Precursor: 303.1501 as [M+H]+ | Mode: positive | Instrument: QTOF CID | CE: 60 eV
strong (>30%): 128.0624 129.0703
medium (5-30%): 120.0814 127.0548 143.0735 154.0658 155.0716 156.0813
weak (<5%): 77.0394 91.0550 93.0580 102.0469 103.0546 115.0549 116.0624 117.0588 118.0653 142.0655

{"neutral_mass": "302.1419", "precursor_ion": "C20H19N2O+", "diagnostic_ions": "77.0394 = phenyl", "formula": "C20H18N2O", "name": "1-(2,3-dihydro-1H-indol-1-yl)-2-[(naphthalen-1-yl)amino]ethan-1-one", "smiles": "O=C(CNc1cccc2ccccc12)N1CCc2ccccc21"}
